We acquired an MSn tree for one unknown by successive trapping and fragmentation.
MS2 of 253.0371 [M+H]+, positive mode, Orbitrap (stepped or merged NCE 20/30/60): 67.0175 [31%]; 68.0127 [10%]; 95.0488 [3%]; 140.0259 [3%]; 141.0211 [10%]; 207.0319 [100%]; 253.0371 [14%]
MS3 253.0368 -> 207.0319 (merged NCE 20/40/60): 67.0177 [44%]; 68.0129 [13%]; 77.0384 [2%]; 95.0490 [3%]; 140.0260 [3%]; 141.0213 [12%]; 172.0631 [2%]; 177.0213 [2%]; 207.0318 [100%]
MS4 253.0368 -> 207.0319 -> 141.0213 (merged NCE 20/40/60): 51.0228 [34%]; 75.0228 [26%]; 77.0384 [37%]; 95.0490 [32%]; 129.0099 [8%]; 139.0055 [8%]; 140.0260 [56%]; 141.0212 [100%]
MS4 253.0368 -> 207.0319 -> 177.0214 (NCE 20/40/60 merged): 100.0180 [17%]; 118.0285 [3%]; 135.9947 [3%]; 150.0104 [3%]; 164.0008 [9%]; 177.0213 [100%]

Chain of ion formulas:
C11H10ClN2O3+ -(CH2O2)-> C10H8ClN2O+ -(CH2O)-> C9H6ClN2+
1. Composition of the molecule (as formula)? C11H9ClN2O3
2. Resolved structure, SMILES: O=C(O)CC1=NN(c2cccc(Cl)c2)C(=O)C1
